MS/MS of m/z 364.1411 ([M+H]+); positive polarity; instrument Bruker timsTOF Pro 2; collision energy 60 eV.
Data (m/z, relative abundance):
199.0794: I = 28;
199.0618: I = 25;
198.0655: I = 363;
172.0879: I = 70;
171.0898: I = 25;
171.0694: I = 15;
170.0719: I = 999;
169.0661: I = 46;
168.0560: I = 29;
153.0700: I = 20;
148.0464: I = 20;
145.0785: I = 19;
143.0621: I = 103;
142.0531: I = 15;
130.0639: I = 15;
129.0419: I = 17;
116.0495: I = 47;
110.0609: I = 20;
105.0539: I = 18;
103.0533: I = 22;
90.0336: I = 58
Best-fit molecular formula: C19H17N5O3
Annotated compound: N-[3-(carbamoylmethoxy)phenyl]-4-[(pyrimidin-2-yl)amino]benzamide
Connectivity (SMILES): NC(=O)COc1cccc(NC(=O)c2ccc(Nc3ncccn3)cc2)c1
